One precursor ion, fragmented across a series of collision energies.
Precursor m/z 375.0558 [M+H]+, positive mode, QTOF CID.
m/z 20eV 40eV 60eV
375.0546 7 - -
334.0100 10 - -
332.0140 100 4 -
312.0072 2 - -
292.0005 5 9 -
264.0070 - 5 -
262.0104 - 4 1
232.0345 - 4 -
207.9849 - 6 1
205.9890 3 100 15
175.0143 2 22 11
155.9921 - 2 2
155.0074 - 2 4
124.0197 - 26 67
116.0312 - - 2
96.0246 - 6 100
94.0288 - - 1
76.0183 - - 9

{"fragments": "332.0140 C12H9F3N3OS2+, 205.9890 C7H3F3NOS+", "formula": "C14H13F3N4OS2", "smiles": "c1(C(=O)Nc2nc3c(s2)CN(C)CC3)cccnc1SC(F)(F)F", "name": "N-{5-methyl-4H,5H,6H,7H-[1,3]thiazolo[5,4-c]pyridin-2-yl}-2-[(trifluoromethyl)sulfanyl]pyridine-3-carboxamide"}
